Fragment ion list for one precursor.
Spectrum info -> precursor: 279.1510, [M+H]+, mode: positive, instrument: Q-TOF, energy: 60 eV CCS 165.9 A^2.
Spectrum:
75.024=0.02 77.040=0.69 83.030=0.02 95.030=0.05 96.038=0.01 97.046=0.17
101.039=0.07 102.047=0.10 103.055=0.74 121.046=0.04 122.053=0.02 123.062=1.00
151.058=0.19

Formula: C15H19FN2O2
Rdbe: 7
Groups: amide, benzene ring, pyrrolidine, aryl fluoride
Smiles: Cc1cc(C(=O)N2CC(C)C(C(N)=O)C2)cc(C)c1F
Name: (3S,4S)-1-(4-fluoro-3,5-dimethylbenzoyl)-4-methylpyrrolidine-3-carboxamide
